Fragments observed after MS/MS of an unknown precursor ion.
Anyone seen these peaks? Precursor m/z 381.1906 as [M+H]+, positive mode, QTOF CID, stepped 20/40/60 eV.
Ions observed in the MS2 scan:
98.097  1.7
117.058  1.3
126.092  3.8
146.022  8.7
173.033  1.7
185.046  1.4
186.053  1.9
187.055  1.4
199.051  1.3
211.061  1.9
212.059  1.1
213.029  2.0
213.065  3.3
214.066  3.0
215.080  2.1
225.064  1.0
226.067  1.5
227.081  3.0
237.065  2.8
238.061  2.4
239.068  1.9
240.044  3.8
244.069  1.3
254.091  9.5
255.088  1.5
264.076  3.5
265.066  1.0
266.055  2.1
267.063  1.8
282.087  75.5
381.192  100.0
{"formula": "C19H23F3N4O", "smiles": "CC(C)c1c(C(=O)N2CCCCC2C)cnn1-c1ccc(C(F)(F)F)cn1"}
